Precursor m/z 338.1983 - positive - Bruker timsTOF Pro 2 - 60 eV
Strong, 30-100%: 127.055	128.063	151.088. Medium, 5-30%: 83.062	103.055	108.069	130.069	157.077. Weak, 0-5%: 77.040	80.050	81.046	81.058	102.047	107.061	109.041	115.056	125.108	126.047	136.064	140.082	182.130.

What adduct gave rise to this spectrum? [M+H]+. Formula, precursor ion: C19H24N5O+. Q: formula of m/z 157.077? C10H9N2+. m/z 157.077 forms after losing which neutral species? C9H15N3O. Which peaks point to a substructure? 77.040 = phenyl. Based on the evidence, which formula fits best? C19H23N5O. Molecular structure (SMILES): CC(C)c1cc(C(=O)N(C)Cc2cc(-c3ccccc3)[nH]n2)n(C)n1.
